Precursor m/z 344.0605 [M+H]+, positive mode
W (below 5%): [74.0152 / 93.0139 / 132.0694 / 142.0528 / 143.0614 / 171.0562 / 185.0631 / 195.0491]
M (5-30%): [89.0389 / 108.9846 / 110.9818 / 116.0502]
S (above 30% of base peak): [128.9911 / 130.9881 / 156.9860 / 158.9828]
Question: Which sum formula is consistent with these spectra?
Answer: C17H11ClFN3O2
Question: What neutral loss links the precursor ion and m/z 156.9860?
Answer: C10H9N3O
Question: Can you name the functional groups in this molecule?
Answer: amide; benzene ring; aryl fluoride; aryl chloride
Question: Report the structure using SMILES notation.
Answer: O=C(Nc1cccc(Oc2cnccn2)c1)c1cc(Cl)ccc1F
Question: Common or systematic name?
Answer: 5-chloro-2-fluoro-N-[3-(pyrazin-2-yloxy)phenyl]benzamide
Question: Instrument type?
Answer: Bruker timsTOF Pro 2
Question: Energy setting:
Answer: 60 eV
Question: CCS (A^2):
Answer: 175.3
